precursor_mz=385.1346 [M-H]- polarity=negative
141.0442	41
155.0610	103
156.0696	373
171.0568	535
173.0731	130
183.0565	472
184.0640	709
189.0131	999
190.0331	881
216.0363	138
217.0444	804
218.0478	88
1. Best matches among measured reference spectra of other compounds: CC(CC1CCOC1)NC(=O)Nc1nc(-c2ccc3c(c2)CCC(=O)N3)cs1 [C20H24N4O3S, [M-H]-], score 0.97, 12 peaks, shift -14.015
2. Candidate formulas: C19H22N4O3S (+1.6 ppm), C16H20F2N4O5 (+4.4 ppm), C13H27ClN4O5S (+7.3 ppm), C15H18N10OS (+8.5 ppm), C16H23ClF4N2O2 (+9.0 ppm); 119 CHNOPSFCl formulas within 10 ppm
3. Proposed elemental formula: C19H22N4O3S
4. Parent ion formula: C19H21N4O3S-
5. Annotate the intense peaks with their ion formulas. 217.0444 C11H9N2OS-; 216.0363 C11H8N2OS-
6. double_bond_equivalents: 11
7. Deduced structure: CC(NC(=O)Nc1nc(-c2ccc3c(c2)CCC(=O)N3)cs1)C1CCOC1
8. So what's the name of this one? 3-[4-(2-oxo-1,2,3,4-tetrahydroquinolin-6-yl)-1,3-thiazol-2-yl]-1-[1-(oxolan-3-yl)ethyl]urea
9. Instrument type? Bruker timsTOF Pro 2
10. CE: 60 eV
11. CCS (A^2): 206.3
